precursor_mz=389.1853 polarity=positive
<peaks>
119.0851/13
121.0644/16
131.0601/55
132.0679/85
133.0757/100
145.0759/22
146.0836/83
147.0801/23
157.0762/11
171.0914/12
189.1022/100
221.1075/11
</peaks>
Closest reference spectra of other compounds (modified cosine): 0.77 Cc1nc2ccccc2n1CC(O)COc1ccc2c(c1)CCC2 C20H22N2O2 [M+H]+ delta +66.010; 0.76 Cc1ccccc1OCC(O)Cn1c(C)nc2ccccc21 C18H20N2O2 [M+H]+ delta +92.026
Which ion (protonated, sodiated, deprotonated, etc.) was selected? [M+H]+
Formula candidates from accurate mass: C24H24N2O3 (-1.7 ppm), C10H29N8O4PS (+2.6 ppm), C18H29ClF4O2 (-3.1 ppm), C15H31F2N2O3PS (+4.9 ppm); 50 CHNOPSFCl formulas within 5 ppm
What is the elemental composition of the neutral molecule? C24H24N2O3
What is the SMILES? c1ccccc1OCc1nc2ccccc2n1CC(O)COc1ccc(C)cc1
Instrument: Orbitrap ID-X
Energy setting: NCE 60%
